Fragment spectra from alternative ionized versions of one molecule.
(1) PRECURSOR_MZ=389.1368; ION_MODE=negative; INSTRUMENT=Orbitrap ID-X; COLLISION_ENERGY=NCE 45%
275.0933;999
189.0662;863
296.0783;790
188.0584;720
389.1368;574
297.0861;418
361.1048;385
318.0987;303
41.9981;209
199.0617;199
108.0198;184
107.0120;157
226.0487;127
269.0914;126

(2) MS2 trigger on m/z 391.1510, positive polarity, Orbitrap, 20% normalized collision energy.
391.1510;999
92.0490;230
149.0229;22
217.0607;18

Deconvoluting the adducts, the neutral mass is 390.1441 from 389.1368 as [M-H]-, 390.1437 from 391.1510 as [M+H]+.
What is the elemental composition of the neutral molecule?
C20H18N6O3
Assign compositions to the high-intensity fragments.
from the [M+H]+ precursor, 92.0490 C6H6N+
Structure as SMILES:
CCn1c(=O)[nH]c2cc(C(=O)Nc3cnn(Cc4cccnc4)c3)ccc2c1=O
